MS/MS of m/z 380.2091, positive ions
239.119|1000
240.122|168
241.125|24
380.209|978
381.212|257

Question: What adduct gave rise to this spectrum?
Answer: [M+H]+
Question: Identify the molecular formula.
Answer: C21H25N5O2
Question: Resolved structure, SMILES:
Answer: Cc1ccc(-n2nc(C(=O)N(C)CCc3noc(C)n3)c3c2CCC3)c(C)c1
Question: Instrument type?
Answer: Bruker timsTOF Pro 2
Question: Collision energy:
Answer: 20 eV
Question: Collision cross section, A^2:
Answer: 192.6
